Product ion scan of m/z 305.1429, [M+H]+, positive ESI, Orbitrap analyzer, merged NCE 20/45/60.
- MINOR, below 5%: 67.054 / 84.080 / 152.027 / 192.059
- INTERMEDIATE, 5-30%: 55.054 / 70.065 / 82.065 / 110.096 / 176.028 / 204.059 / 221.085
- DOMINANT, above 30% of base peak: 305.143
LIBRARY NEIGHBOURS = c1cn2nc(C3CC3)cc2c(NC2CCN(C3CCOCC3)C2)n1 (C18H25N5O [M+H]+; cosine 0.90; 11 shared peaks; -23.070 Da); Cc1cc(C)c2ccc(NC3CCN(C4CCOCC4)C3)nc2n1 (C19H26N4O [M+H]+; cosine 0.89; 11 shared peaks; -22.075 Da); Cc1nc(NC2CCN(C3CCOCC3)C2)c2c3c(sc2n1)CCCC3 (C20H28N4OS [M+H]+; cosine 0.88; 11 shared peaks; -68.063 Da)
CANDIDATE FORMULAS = C15H20N4OS (-0.5 ppm), C11H23ClF2N2O3 (-3.0 ppm), C9H23Cl2FN6 (+3.6 ppm), C12H21FN4O2S (-4.3 ppm), C8H17FN10S (+4.5 ppm); 16 CHNOPSFCl formulas within 5 ppm
FORMULA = C15H20N4OS
SMILES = c1nc(NC2CCN(C3CCOCC3)C2)c2sccc2n1
